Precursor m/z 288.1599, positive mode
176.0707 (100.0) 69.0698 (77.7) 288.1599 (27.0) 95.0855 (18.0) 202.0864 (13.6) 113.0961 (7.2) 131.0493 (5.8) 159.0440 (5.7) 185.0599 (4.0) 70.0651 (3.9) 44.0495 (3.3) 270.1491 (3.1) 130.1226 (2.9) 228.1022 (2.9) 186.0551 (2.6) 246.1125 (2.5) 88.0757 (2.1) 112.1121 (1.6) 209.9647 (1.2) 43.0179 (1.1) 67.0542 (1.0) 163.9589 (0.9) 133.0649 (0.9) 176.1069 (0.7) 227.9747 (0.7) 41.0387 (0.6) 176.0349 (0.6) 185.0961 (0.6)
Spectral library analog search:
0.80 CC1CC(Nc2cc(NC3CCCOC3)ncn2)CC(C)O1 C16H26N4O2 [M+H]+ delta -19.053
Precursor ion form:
[M+H]+
Exact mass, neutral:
287.1521
Give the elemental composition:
C17H21NO3
Annotated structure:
CC1CC(NC(=O)Cc2coc3ccccc23)CC(C)O1
Which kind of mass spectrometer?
Orbitrap ID-X
Which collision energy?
NCE 20
